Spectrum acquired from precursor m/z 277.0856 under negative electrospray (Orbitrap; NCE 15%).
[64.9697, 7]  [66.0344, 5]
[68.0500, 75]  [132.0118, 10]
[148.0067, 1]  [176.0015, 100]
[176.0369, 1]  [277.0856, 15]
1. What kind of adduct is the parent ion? [M-H]-
2. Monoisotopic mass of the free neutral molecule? 278.0936
3. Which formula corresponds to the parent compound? C10H18N2O5S
4. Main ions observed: 176.0015 C5H6NO4S-; 132.0118 C4H6NO2S-; 68.0500 C4H6N-
5. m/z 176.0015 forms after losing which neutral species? C5H11NO
6. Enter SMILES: C=CCC(NS(=O)(=O)N1CCOC(C)C1)C(=O)O
